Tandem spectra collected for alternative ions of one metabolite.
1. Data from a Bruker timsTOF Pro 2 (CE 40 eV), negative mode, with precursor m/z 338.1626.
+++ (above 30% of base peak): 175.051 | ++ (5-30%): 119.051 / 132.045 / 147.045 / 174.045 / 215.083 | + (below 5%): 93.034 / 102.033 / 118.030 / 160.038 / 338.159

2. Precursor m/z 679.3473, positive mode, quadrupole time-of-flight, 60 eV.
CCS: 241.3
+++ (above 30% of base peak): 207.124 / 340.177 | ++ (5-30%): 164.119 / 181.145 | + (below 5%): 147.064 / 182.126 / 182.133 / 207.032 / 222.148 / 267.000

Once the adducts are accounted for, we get 339.1699 from 338.1626 as [M-H]-; 339.1700 from 679.3473 as [2M+H]+.
1. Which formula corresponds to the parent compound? C18H21N5O2
2. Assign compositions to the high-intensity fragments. from the [2M+H]+ precursor, 340.177 C18H22N5O2+; 207.124 C10H15N4O+; 181.145 C9H17N4+; 164.119 C9H14N3+
3. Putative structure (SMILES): CC(C)c1nnc2n1CC(NC(=O)Cc1noc3ccccc13)CC2
4. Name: 2-(1,2-benzoxazol-3-yl)-N-[3-(propan-2-yl)-5H,6H,7H,8H-[1,2,4]triazolo[4,3-a]pyridin-6-yl]acetamide
